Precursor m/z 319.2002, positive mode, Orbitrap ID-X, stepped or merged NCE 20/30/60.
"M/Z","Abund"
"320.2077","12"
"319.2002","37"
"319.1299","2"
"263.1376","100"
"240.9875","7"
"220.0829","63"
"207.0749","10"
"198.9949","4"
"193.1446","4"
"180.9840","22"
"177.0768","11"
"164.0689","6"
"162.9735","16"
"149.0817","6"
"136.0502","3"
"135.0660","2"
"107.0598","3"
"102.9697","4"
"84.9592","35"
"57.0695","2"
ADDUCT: [M]+
FORMULA: C16H25N5O2
FRAGMENTS: 263.1376 C12H17N5O2+, 220.0829 C9H10N5O2+, 207.0749 C8H9N5O2+, 193.1446 C10H17N4+, 177.0768 C8H9N4O+, 164.0689 C7H8N4O+, 149.0817 C7H9N4+
DIAGNOSTIC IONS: 57.0695 = butyl cation
SMILES: CC(C)CN1CCn2c1nc1c2c(=O)n(CC(C)C)c(=O)n1C
